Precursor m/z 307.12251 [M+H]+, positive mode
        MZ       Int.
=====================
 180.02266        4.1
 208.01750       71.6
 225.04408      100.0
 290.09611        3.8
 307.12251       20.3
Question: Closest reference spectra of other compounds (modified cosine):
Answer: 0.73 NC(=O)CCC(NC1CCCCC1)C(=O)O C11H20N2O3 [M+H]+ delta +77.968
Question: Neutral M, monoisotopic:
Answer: 306.1150
Question: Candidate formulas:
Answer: C15H24Cl2O2 (-0.3 ppm), C14H18N4O2S (+0.6 ppm), C11H16F2N4O4 (+4.2 ppm), C13H22O6S (+5.0 ppm); 22 CHNOPSFCl formulas within 5 ppm
Question: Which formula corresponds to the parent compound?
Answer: C14H18N4O2S
Question: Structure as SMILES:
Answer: S(CC(N)=O)c1nnc(-c2ccco2)n1C1CCCCC1
Question: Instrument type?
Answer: Orbitrap ID-X
Question: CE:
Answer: 20% (normalized)
